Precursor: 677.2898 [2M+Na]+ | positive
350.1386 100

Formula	C17H18FN5O
Fragments	350.1386 C17H18FN5NaO+
Instrument	Bruker timsTOF Pro 2
Collision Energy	40 eV
Ccs	244.6
